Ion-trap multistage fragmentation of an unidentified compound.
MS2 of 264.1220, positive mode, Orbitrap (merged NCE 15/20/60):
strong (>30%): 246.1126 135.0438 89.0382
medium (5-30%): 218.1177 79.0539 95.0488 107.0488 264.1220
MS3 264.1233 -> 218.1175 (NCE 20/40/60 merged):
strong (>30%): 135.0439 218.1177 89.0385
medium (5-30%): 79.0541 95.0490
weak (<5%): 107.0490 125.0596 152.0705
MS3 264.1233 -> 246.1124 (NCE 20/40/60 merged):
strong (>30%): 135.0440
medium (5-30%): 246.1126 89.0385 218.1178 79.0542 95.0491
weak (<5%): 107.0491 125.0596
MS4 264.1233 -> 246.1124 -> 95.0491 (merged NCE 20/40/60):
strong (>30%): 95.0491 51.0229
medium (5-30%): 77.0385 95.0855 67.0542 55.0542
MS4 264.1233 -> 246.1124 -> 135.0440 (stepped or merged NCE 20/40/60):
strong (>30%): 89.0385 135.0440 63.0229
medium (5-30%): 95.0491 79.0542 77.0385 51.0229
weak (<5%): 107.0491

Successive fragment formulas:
C14H18NO4+ -(CH2O2)-> C13H16NO2+
C14H18NO4+ -(H2O)-> C14H16NO3+ -(C8H9NO2)-> C6H7O+
C14H18NO4+ -(H2O)-> C14H16NO3+ -(C6H9NO)-> C8H7O2+
Question: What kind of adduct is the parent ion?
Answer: [M+H]+
Question: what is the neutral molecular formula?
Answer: C14H17NO4
Question: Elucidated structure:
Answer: O=C(NCC1(C(=O)O)CCC1)c1ccc(CO)cc1
